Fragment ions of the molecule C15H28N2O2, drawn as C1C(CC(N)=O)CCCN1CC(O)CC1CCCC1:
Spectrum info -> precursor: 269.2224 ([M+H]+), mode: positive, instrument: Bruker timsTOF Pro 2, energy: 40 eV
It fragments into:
[81.0706,33] <C6H9+>
[122.0969,24] <C8H12N+>
[126.0918,100] <C7H12NO+>
[155.1184,46] <C8H15N2O+>
[192.1753,23] <C13H22N+>
[234.1860,83] <C15H24NO+>
[251.2122,73] <C15H27N2O+>
Collision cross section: 171.7
